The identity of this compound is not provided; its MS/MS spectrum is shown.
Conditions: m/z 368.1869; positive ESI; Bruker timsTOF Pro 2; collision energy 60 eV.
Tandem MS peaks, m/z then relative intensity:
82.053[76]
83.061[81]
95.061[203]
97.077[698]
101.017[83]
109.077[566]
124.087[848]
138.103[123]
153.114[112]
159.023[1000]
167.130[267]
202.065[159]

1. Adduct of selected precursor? [M+H]+
2. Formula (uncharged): C15H25N7O2S
3. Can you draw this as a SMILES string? Cc1nc(S(=O)(=O)N2CCN(Cc3n[nH]c(C(C)C)n3)CC2)cn1C
